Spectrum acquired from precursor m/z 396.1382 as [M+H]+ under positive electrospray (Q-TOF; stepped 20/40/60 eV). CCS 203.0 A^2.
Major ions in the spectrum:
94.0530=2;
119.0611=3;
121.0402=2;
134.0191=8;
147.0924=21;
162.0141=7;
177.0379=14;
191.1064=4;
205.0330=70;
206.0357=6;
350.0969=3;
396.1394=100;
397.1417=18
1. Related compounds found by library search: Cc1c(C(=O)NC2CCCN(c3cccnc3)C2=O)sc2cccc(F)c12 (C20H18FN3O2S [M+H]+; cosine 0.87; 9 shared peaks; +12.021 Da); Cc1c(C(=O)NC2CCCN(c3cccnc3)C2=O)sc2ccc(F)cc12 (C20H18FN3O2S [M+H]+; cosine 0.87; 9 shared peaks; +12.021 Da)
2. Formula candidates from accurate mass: C21H21N3O3S (+1.4 ppm), C14H24ClFN5O3P (+5.0 ppm), C11H27Cl2N5O6 (-7.4 ppm), C20H20F3NO4 (-8.9 ppm); 138 CHNOPSFCl formulas within 10 ppm
3. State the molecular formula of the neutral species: C21H21N3O3S
4. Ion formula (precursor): C21H22N3O3S+
5. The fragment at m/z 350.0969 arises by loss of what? C2H6O
6. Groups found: amide; lactam; methoxy; benzene ring; pyridine; thiophene
7. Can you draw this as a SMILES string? COc1ccc2sc(C(=O)NC3CCCN(c4cccnc4)C3=O)c(C)c2c1
